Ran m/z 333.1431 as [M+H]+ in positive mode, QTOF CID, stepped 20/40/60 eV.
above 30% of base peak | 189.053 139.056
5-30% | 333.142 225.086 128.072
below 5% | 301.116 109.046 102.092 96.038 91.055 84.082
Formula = C15H19F3N2O3
Smiles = CCC1(O)CN(C(=O)NC(c2ccc(OC)cc2)C(F)(F)F)C1
